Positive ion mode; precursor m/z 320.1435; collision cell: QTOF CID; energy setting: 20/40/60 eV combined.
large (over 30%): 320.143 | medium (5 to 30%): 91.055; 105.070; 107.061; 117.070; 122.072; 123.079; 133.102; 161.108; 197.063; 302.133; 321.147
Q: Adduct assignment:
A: [M+H]+
Q: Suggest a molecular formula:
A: C16H21N3O2S
Q: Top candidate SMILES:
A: Cc1cnc(CNS(=O)(=O)c2ccc(C(C)(C)C)cc2)nc1
